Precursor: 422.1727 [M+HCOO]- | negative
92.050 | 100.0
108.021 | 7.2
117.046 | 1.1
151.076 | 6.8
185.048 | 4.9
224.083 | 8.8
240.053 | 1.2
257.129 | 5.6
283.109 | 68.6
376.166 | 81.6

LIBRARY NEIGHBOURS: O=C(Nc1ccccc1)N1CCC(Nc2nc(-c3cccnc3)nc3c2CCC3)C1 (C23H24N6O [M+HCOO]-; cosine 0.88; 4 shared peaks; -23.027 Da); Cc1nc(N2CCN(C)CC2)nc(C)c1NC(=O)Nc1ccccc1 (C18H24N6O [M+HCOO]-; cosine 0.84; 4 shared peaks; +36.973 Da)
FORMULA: C22H23N3O3
PRECURSOR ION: C23H24N3O5-
NEUTRAL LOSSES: CH2O2 (formic acid from the adduct) to 376.166
SMILES: CCCOc1ccc(Oc2ncccc2CNC(=O)Nc2ccccc2)cc1
INSTRUMENT: Bruker timsTOF Pro 2
COLLISION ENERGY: stepped 20/40/60 eV
CCS: 212.8
